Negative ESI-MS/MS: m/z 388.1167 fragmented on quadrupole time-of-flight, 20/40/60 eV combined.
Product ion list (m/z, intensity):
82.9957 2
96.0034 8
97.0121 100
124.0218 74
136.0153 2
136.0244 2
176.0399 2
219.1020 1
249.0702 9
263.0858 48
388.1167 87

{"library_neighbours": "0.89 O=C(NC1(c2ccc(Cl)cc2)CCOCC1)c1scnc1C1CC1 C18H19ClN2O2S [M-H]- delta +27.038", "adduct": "[M-H]-", "candidate_formulas": "C13H20ClF4N5O2 (-0.5 ppm), C13H21Cl2N9O (-1.6 ppm), C19H23N3O2S2 (+2.1 ppm), C15H24Cl2F3N3O (-2.3 ppm); 126 CHNOPSFCl formulas within 10 ppm", "formula": "C19H23N3O2S2", "smiles": "CCCC(NC(=O)c1scnc1C1CC1)C(=O)N1CCc2sccc2C1", "name": "4-cyclopropyl-N-(1-oxo-1-{4H,5H,6H,7H-thieno[3,2-c]pyridin-5-yl}pentan-2-yl)-1,3-thiazole-5-carboxamide"}
